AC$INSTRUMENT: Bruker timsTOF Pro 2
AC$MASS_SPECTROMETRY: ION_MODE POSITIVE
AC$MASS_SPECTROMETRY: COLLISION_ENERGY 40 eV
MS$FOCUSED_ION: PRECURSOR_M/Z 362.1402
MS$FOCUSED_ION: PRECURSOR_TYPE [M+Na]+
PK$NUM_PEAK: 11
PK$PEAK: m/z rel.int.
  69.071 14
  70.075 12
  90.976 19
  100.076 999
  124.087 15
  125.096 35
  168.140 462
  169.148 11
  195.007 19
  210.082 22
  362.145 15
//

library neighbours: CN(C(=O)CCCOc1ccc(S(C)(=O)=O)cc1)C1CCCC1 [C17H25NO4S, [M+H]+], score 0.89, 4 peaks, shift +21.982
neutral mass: 339.1504
formula: C17H25NO4S
precursor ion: C17H25NNaO4S+
fragments: 168.140 C10H18NO+, 125.096 C8H13O+, 100.076 C5H10NO+
smiles: CC(C1CC1)N(C)C(=O)CCCOc1ccc(S(C)(=O)=O)cc1
